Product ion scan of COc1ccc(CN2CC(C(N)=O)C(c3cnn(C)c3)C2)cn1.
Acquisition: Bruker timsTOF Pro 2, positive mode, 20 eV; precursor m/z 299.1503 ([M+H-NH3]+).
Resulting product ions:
MAJOR (over 30%)	135.056,165.103
MODERATE (5 to 30%)	94.066,109.077
Collision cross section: 173.8
